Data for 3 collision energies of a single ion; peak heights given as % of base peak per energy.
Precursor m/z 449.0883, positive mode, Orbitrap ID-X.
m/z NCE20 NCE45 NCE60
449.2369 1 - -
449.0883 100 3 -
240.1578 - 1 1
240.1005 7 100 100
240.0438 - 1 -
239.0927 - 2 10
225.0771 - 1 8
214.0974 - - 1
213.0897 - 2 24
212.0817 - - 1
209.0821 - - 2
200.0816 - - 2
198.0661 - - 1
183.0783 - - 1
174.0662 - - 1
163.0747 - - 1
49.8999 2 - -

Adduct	[M+H]+
Formula	C20H15F3N4O3S
Smiles	c1ccc(C(F)(F)F)cc1S(=O)(=O)Nc1ccc(-c2cn3nc(OC)ccc3n2)cc1
